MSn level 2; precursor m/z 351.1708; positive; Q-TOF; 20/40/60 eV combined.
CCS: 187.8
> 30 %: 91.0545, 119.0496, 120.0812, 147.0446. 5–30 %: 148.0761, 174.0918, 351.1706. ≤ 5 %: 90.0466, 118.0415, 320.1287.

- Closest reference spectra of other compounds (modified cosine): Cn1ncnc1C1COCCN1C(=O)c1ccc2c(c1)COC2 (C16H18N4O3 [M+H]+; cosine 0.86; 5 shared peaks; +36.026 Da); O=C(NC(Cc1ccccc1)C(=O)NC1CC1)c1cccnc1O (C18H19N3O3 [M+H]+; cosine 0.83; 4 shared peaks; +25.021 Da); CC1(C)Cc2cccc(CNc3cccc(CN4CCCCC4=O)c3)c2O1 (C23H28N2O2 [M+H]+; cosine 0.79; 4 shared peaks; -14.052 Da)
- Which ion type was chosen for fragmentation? [M+H]+
- Molecular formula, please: C21H22N2O3
- Fragment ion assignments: 148.0761 C9H10NO+, 147.0446 C9H7O2+, 120.0812 C8H10N+, 119.0496 C8H7O+, 91.0545 C7H7+
- What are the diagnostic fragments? 91.0545 = benzyl/tropylium
- Identify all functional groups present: amide; benzene ring
- Translate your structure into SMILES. CNC(=O)c1ccc(CN(C(=O)c2ccc3c(c2)COC3)C2CC2)cc1
